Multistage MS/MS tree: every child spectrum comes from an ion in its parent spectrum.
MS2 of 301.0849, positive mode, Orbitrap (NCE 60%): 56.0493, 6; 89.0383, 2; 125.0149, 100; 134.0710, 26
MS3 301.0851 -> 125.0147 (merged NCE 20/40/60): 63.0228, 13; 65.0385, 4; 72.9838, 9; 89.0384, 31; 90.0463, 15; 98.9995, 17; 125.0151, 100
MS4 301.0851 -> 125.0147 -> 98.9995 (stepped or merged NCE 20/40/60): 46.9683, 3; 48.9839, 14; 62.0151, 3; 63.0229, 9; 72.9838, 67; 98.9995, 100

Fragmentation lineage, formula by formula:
C15H14ClN4O+ -(C8H8N4O)-> C7H6Cl+ -(C2H2)-> C5H4Cl+
ADDUCT	[M+H]+
FORMULA	C15H13ClN4O
SMILES	c1c(C)nc2ccc(C(=O)NCc3ccccc3Cl)nn12
